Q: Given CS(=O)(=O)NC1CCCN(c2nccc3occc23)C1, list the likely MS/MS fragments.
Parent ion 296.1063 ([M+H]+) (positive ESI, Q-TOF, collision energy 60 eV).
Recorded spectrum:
strong: m/z 118.0293, 147.0561, 159.0561, 173.0717
medium: m/z 90.0344, 134.0497, 158.0482, 171.0563
